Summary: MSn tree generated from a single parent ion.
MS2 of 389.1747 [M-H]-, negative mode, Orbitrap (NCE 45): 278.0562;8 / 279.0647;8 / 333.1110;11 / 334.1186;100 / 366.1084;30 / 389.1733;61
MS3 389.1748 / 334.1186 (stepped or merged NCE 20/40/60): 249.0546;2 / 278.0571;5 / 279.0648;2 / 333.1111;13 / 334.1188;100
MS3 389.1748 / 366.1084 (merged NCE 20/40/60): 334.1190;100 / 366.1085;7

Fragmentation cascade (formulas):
C25H25O4-, minus C4H7 gives C21H18O4-
Q: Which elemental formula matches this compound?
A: C25H26O4
Q: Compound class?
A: Isoflavonoids / Isoflav-2-enes
Q: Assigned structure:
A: CC(C)=CCc1cc(-c2coc3c(CC=C(C)C)c(O)ccc3c2=O)ccc1O
Q: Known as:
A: Erysubin f
